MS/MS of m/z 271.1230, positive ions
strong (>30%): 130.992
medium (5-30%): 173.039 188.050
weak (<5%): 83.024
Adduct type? [M+H]+. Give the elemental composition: C11H18N4O2S. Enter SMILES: CCN(CCC#N)S(=O)(=O)c1cnn(C(C)C)c1. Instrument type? Bruker timsTOF Pro 2. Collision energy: 40 eV.
